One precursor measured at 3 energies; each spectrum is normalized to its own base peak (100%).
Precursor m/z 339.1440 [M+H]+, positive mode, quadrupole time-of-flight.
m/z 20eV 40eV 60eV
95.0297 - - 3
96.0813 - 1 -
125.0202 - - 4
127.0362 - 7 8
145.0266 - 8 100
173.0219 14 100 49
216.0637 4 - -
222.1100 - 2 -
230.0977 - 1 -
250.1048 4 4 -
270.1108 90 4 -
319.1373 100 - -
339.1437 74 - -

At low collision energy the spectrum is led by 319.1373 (C16H17F2N4O+); at high energy, 145.0266 (C7H4F3+) takes over.
Identify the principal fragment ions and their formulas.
319.1373 C16H17F2N4O+; 270.1108 C14H15F3NO+; 173.0219 C8H4F3O+; 145.0266 C7H4F3+
Molecular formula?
C16H17F3N4O
Give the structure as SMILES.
O=C(c1ccc(C(F)F)c(F)c1)N1CCCC(Cn2cncn2)C1
